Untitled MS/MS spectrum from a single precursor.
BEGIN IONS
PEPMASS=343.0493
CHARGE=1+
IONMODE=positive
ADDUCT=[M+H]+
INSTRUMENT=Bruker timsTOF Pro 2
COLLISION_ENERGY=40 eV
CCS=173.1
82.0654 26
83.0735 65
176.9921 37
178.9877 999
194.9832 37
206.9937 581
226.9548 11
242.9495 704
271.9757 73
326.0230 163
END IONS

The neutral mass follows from [M+H]+ as 343.0493 - 1.0073 = 342.0420 Da.
127 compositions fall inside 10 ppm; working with C12H14ClF3N2O2S (+1.1 ppm; RDBE 5).
Annotated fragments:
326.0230 C12H12ClF3NO2S+, loss of ammonia (H3N)
271.9757 C8H6ClF3NO2S+, loss of C4H9N
242.9495 C7H3ClF3O2S+, loss of C5H12N2
178.9877 C7H3ClF3+, loss of C5H12N2O2S
83.0735 C5H9N+, loss of C7H6ClF3NO2S
Cleavage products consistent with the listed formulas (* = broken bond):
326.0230 *C1CCN(S(=O)(=O)c2ccc(C(F)(F)F)cc2Cl)CC1
242.9495 *S(=O)(=O)c1ccc(C(F)(F)F)cc1Cl
178.9877 *c1ccc(C(F)(F)F)cc1Cl
83.0735 *C1CCN(*)CC1
Answer: 1-[2-chloro-4-(trifluoromethyl)benzenesulfonyl]piperidin-4-amine; C12H14ClF3N2O2S; NC1CCN(S(=O)(=O)c2ccc(C(F)(F)F)cc2Cl)CC1
